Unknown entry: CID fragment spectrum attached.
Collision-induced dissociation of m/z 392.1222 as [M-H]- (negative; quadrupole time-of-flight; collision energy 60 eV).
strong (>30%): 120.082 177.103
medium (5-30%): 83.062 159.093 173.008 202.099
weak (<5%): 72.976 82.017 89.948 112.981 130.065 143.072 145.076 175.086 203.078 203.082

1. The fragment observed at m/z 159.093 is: C10H11N2-
2. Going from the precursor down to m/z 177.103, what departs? C7H9N3OS2
3. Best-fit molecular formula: C17H23N5O2S2
4. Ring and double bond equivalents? 9
5. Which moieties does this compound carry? amide; aniline nitrogen; thioether; benzene ring
6. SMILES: Cc1cccc(NC(=O)CNC(=O)CSc2nnc(NC(C)C)s2)c1C
